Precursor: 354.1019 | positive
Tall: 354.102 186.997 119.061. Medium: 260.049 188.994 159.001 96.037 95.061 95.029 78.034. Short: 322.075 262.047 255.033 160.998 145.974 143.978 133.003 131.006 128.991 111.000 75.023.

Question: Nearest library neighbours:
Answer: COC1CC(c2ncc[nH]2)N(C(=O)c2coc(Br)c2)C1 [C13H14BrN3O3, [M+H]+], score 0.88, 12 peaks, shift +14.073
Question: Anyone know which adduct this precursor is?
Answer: [M+H]+
Question: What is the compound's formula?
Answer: C16H17ClFN3O3
Question: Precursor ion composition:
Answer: C16H18ClFN3O3+
Question: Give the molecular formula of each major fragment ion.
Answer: 260.049 C11H12ClFNO3+, 186.997 C8H5ClFO2+, 159.001 C7H5ClFO+, 119.061 C7H7N2+, 95.029 C6H4F+
Question: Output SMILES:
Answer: COc1cc(Cl)c(F)c(C(=O)N2CC(OC)CC2c2ncc[nH]2)c1
Question: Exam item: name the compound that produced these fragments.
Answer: 2-[(4R)-1-(3-chloro-2-fluoro-5-methoxybenzoyl)-4-methoxypyrrolidin-2-yl]-1H-imidazole
Question: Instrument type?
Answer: Bruker timsTOF Pro 2
Question: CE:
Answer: 20/40/60 eV combined
Question: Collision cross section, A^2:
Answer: 180.9
